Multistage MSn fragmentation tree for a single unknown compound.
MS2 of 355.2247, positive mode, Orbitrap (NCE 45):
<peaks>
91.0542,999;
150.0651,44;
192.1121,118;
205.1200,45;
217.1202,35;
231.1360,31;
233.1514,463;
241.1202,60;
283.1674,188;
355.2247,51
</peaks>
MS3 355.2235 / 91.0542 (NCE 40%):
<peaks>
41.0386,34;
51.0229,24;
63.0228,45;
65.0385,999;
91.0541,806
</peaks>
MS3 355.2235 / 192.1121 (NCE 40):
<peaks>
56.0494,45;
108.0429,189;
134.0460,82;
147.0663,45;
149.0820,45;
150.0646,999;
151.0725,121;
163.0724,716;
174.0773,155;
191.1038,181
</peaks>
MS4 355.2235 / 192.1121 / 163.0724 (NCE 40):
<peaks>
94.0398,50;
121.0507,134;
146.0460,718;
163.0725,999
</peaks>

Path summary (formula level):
C19H27N6O+, minus C12H20N6O gives C7H7+
{"adduct": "[M+H]+", "formula": "C19H26N6O", "smiles": "C(Nc1nc(NC(CC)CO)nc2c1ncn2CCC)c1ccccc1", "name": "Ca2+ channel agonist 1"}
